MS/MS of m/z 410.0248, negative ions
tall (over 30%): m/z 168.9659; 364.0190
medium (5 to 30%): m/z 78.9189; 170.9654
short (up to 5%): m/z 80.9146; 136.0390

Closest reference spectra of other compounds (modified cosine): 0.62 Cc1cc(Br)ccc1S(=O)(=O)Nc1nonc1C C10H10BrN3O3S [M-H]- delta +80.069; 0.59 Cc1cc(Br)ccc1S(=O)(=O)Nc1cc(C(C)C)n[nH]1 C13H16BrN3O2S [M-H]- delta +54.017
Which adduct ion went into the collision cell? [M+HCOO]-
Molecular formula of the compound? C16H16BrNO4
Determine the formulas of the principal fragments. 364.0190 C16H15BrNO4-, 168.9659 C7H6Br-, 136.0390 C7H6NO2-, 78.9189 Br-
Are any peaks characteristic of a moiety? 78.9189 = bromide
Suggested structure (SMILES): COC(=O)c1cc(CNC(=O)Cc2ccc(Br)cc2)oc1C
What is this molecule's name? methyl 5-{[2-(4-bromophenyl)acetamido]methyl}-2-methylfuran-3-carboxylate
Instrument: Bruker timsTOF Pro 2
CE: 20 eV
Collision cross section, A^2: 191.3
